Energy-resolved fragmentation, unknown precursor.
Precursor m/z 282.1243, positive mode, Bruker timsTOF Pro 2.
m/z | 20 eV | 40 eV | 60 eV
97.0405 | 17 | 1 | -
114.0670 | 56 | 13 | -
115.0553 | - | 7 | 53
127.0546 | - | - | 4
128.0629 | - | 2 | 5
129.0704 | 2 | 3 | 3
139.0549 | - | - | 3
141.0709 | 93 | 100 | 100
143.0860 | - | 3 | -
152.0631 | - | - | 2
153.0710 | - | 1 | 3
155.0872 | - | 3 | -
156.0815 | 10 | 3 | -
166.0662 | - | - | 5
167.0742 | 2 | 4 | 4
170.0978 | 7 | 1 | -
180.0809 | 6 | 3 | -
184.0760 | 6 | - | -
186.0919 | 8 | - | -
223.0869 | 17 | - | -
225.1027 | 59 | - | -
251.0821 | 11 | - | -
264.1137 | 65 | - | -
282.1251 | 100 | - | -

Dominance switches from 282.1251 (C16H16N3O2+) to 141.0709 (C11H9+) across the collision energy range.
adduct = [M+H]+
formula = C16H15N3O2
smiles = CNC(=O)Cc1noc(Cc2ccc3ccccc3c2)n1
